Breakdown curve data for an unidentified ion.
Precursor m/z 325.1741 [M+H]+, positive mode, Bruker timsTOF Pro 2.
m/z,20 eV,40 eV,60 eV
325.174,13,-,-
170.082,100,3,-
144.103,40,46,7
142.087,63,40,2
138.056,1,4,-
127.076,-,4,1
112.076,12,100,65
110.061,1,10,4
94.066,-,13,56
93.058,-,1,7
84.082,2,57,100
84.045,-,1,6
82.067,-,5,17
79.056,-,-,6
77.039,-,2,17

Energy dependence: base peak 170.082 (C8H12NO3+) at low CE -> 84.082 (C5H10N+) at high CE.
Major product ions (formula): 170.082 C8H12NO3+; 144.103 C7H14NO2+; 142.087 C7H12NO2+; 112.076 C6H10NO+; 84.082 C5H10N+; 82.067 C5H8N+. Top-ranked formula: C14H23F3N2O3. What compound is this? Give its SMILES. CCC(C)C(NC(=O)N1CCC(C(=O)OC)CC1)C(F)(F)F.
